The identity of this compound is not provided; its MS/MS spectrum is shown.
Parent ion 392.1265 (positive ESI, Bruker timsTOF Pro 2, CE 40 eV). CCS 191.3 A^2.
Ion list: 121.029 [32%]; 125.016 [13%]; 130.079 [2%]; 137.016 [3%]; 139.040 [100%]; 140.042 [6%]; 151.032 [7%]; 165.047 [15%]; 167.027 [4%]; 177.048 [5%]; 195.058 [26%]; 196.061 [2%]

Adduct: [M+H]+
Neutral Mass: 391.1187
Diagnostic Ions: 125.016 = chlorobenzyl
Formula: C20H22ClNO5
Groups: carboxylic acid; amide; benzene ring; furan; aryl chloride
Smiles: c1cc(C2(C(=O)N(C)Cc3cc(C(=O)O)c(C)o3)CCOCC2)ccc1Cl
